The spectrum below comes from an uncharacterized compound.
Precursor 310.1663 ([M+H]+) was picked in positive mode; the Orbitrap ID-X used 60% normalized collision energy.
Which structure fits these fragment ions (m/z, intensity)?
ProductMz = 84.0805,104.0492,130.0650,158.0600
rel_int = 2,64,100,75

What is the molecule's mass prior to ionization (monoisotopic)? 309.1590. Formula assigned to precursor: C17H20N5O+. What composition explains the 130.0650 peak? C9H8N+. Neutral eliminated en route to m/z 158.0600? C7H12N4. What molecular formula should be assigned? C17H19N5O. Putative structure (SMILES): c1ccc(-c2ncc(CN3CCCC(n4cncn4)C3)o2)cc1.
